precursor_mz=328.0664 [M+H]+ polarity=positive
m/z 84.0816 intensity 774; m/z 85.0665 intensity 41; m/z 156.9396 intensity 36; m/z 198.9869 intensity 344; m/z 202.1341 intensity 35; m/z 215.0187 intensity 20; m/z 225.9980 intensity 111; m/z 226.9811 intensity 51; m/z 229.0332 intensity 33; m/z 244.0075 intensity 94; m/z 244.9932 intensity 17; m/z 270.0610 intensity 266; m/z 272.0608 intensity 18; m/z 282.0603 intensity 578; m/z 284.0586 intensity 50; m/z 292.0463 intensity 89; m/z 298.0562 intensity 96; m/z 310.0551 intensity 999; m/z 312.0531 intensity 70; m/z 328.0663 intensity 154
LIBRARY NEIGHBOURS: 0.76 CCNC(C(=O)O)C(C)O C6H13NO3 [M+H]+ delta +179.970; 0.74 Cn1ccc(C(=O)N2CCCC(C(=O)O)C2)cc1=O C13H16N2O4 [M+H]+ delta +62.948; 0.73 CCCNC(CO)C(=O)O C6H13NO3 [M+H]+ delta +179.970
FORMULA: C13H18BrN3O2
FRAGMENTS: 310.0551 C13H17BrN3O+, 298.0562 C12H17BrN3O+, 282.0603 C12H17BrN3+, 270.0610 C11H17BrN3+, 244.0075 C8H11BrN3O+, 225.9980 C8H9BrN3+, 198.9869 C7H8BrN2+, 84.0816 C5H10N+
SMILES: CC(C)c1ncc(Br)c(C(=O)NC2(CCO)CC2)n1
INSTRUMENT: Bruker timsTOF Pro 2
COLLISION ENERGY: 20 eV
CCS: 167.4
